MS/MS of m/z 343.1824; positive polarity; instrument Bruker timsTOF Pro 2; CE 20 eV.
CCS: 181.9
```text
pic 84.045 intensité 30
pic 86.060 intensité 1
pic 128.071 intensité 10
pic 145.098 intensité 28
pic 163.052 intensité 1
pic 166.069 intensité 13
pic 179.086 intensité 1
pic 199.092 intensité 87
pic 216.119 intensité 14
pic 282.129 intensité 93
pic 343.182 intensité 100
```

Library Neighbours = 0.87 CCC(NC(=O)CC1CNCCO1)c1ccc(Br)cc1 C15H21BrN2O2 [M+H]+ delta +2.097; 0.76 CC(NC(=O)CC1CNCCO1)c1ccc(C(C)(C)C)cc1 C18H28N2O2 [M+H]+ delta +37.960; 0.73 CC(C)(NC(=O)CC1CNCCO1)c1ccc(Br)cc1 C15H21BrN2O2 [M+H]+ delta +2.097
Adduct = [M+H]+
Formula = C20H23FN2O2
Fragments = 282.129 C18H17FNO+; 216.119 C14H15FN+; 199.092 C14H12F+; 145.098 C6H13N2O2+; 84.045 C4H6NO+
Groups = amide, secondary amine, benzene ring, morpholine, aryl fluoride
Smiles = O=C(CC1CNCCO1)NC(Cc1ccccc1)c1ccccc1F
